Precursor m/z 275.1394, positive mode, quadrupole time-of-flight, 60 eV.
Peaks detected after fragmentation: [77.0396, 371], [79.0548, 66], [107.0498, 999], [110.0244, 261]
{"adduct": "[M+H]+", "neutral_mass": "274.1317", "formula": "C15H18N2O3", "fragments": "110.0244 C5H4NO2+; 107.0498 C7H7O+; 77.0396 C6H5+", "smiles": "Cc1ocnc1C(=O)NC(C)CCc1ccc(O)cc1"}
